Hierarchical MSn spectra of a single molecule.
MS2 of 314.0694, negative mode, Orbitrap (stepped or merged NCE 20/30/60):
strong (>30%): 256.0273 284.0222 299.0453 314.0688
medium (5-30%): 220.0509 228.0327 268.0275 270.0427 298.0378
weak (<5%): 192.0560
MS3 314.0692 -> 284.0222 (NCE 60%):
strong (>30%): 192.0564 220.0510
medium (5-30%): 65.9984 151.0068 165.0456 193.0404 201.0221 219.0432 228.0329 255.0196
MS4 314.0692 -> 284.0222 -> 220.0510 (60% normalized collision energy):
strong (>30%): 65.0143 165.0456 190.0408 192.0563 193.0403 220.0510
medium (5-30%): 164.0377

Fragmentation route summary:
C16H13ClN3O2- -(C2H6)-> C14H7ClN3O2-
ADDUCT: [M-H]-
FORMULA: C16H14ClN3O2
SMILES: COc1cc2ncnc(Nc3cccc(Cl)c3)c2cc1OC
NAME: Tyrphostin
